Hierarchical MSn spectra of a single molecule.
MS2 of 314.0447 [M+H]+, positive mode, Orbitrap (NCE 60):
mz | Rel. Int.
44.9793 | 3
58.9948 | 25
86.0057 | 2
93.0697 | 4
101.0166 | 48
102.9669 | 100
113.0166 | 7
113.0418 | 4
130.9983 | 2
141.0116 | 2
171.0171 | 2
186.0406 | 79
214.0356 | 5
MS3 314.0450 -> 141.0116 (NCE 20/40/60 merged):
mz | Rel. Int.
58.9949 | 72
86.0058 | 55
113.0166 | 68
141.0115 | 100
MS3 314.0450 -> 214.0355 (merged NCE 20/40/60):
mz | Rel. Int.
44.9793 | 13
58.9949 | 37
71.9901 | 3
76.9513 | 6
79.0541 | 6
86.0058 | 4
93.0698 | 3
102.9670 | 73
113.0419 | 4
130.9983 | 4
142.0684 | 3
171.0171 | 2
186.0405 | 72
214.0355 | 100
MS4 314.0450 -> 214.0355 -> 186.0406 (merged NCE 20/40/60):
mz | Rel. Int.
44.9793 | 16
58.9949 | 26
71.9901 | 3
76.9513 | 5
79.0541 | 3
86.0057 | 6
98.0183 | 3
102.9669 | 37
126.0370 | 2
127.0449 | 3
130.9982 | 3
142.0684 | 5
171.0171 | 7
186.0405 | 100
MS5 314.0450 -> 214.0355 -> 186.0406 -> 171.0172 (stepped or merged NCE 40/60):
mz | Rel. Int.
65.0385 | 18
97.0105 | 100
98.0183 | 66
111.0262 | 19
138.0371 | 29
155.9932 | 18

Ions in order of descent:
C12H16N3OS3+ -(C7H11NS2)-> C5H5N2OS+
C12H16N3OS3+ -(C3H4N2S)-> C9H12NOS2+ -(CO)-> C8H12NS2+ -(CH3)-> C7H9NS2+
{"formula": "C12H15N3OS3", "smiles": "CC(C)(C)c1csc(SCC(=O)Nc2nccs2)n1"}
